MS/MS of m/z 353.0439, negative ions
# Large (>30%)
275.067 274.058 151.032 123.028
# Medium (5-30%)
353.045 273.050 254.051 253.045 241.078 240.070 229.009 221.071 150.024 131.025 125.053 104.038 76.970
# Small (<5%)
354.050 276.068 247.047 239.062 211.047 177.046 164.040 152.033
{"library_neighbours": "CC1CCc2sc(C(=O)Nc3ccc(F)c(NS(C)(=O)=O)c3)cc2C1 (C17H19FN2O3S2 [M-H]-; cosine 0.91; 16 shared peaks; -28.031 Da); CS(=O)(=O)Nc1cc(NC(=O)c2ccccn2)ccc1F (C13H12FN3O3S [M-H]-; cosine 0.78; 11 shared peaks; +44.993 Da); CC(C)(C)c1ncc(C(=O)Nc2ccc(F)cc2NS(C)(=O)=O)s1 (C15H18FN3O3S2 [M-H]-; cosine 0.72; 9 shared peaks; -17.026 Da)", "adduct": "[M-H]-", "formula": "C15H15FN2O3S2", "fragments": "275.067 C14H12FN2OS-, 274.058 C14H11FN2OS-, 151.032 C7H4FN2O-", "groups": "amide, aniline nitrogen, sulfonamide, benzene ring, thiophene, aryl fluoride", "smiles": "CS(=O)(=O)Nc1cc(NC(=O)c2cc3c(s2)CCC3)ccc1F", "instrument": "Bruker timsTOF Pro 2", "collision_energy": "40 eV", "ccs": "185.6"}
